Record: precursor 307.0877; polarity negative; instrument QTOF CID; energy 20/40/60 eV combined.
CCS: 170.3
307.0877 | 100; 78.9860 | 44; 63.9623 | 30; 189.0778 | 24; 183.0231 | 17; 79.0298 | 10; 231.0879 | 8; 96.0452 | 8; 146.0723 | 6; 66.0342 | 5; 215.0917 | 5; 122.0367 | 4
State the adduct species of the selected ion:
[M-H]-
Formula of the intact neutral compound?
C13H16N4O3S
Top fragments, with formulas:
189.0778 C9H9N4O-, 78.9860 CH3O2S-, 63.9623 O2S-
Which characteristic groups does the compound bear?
amide; sulfone; pyrazole
State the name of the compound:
N-(1,1-dioxo-1lambda6-thiolan-3-yl)-1-methyl-5-(1H-pyrrol-1-yl)-1H-pyrazole-4-carboxamide
Candidate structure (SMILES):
c1ccn(-c2c(C(=O)NC3CCS(=O)(=O)C3)cnn2C)c1
